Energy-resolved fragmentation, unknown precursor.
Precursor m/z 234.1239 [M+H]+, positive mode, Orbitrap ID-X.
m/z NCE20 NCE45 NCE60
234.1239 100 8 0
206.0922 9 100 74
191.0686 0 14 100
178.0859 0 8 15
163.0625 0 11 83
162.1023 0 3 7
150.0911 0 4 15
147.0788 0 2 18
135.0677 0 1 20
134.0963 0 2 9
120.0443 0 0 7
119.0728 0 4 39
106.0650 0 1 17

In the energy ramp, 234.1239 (C12H16N3O2+) starts as the base peak and 191.0686 (C9H9N3O2+) ends as it.
{"formula": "C12H15N3O2", "smiles": "CCc1cc(C(=O)O)c2c(C)nn(CC)c2n1"}
